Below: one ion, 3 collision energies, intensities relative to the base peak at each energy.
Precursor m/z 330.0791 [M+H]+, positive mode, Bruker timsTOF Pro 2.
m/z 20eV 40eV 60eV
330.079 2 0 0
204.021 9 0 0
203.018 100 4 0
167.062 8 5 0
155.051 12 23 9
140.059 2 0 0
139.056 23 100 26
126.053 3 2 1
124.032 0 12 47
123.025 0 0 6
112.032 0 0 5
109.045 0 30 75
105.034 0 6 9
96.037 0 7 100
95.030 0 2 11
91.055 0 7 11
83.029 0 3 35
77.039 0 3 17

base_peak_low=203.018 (C8H8FO3S+); base_peak_high=96.037 (C6H5F+)
{"formula": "C12H15F4NO3S", "smiles": "COc1ccc(S(=O)(=O)N(C)CCC(F)(F)F)c(C)c1F"}
